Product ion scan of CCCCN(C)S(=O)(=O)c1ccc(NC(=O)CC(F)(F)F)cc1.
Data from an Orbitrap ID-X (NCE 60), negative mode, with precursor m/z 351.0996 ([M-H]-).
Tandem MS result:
strong (>30%): 41.9980 92.0500
medium (5-30%): 63.9619 64.9697 65.9979 107.0371 108.9902 117.0215 118.0293 133.0161 134.0240 147.0558 155.0039 181.9910 201.0400 211.0176
